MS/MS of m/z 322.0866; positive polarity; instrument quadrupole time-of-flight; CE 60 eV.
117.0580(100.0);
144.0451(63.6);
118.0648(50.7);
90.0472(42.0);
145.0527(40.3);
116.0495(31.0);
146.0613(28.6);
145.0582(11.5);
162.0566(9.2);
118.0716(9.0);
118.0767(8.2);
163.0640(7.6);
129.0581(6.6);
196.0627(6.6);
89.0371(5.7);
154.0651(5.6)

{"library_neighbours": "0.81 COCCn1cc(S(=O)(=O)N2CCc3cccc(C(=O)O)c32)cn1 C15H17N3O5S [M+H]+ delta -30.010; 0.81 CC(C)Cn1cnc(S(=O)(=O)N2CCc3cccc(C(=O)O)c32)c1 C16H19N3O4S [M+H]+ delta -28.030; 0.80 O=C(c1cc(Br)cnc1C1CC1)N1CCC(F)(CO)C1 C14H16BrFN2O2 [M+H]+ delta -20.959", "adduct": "[M+H]+", "formula": "C14H15N3O4S", "smiles": "Cc1c(S(=O)(=O)N2CCc3cccc(C(=O)O)c32)cnn1C"}
